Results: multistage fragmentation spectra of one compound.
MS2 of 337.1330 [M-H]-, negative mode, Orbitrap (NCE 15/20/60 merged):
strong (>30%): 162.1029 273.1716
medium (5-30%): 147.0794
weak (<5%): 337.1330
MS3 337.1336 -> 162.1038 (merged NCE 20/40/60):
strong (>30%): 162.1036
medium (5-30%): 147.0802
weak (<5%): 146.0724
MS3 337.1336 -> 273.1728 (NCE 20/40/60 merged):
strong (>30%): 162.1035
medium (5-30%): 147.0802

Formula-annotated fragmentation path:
C15H21N4O3S- -(C6H9NO3S)-> C9H12N3-
C15H21N4O3S- -(O2S)-> C15H21N4O-
Candidate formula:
C15H22N4O3S
Annotation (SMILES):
CN1c2cc(NC(=O)NC3CCCC3)c(C)cc2N(C)S1(=O)=O
